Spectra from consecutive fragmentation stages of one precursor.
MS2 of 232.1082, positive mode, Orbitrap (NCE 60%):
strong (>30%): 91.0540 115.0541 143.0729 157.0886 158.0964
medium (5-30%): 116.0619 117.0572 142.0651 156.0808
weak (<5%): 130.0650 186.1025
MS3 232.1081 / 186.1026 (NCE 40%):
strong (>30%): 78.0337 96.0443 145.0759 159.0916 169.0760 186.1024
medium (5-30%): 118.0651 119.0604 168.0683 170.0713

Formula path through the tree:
C12H14N3O2+, minus CH2O2 gives C11H12N3+
1. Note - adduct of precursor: [M+H]+
2. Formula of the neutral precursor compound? C12H13N3O2
3. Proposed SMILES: Cc1ccc(-n2nnc(CC(=O)O)c2C)cc1
